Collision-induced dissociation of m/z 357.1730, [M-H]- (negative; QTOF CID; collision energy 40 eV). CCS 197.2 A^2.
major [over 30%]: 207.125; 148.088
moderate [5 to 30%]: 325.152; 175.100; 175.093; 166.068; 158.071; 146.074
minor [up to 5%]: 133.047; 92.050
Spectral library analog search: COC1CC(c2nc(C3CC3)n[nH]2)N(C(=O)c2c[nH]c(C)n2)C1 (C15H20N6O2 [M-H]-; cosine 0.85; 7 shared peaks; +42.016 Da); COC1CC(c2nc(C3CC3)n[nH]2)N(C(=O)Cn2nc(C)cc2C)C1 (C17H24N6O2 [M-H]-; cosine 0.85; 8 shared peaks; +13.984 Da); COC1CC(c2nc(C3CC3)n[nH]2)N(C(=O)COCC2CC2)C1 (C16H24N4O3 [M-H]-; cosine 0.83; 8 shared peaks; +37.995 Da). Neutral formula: C19H23FN4O2. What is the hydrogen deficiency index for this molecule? 10. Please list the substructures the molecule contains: amide, methoxy, benzene ring, pyrrolidine, aryl fluoride. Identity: 1-[(2S,4R)-2-(3-cyclopropyl-1H-1,2,4-triazol-5-yl)-4-methoxypyrrolidin-1-yl]-3-(4-fluorophenyl)propan-1-one. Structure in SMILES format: O(C)C1CC(c2nc(C3CC3)n[nH]2)N(C(=O)CCc2ccc(F)cc2)C1.
